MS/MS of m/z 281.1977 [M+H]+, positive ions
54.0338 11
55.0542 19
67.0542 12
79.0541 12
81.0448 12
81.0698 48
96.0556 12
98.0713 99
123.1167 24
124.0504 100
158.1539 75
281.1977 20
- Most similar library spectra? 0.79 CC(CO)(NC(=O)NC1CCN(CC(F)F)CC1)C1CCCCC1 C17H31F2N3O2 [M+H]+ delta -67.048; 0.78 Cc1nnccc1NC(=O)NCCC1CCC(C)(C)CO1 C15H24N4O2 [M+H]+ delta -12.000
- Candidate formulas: C14H24N4O2 (+1.8 ppm), C12H29N2O3P (-4.1 ppm), C13H29ClN2O2 (-4.8 ppm), C9H25ClN8 (+4.8 ppm); 5 CHNOPSFCl formulas within 5 ppm
- Give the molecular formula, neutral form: C14H24N4O2
- What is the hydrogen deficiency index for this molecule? 5
- Groups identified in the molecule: alcohol; urea; pyrazole
- Propose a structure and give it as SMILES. Cn1nccc1NC(=O)NC(C)(CO)C1CCCCC1
- Which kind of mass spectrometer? Orbitrap ID-X, MSn scans merged into one pseudo-MS2
- Which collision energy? merged NCE 15/20/30/40/60
